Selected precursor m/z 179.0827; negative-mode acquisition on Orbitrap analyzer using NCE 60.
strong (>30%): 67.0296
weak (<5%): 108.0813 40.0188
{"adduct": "[M-H]-", "formula": "C9H12N2O2", "fragments": "67.0296 C3H3N2-", "smiles": "O=C(O)c1ccnn1C1CCCC1"}
